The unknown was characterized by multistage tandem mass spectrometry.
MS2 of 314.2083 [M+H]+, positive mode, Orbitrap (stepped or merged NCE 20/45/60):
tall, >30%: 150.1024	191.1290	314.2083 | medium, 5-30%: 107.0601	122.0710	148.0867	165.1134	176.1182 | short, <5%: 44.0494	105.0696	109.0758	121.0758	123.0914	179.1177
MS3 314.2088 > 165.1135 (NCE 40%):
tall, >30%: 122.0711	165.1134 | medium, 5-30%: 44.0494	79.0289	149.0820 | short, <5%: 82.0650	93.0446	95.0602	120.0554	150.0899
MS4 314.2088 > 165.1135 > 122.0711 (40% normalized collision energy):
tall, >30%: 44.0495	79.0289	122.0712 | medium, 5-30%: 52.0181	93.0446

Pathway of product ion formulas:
C16H24N7+ -(C8H11N3)-> C8H13N4+ -(C2H5N)-> C6H8N3+
{"formula": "C16H23N7", "smiles": "Cc1cc(N2CCN(c3ccc(N(C)C)nn3)CC2)nc(C)n1"}
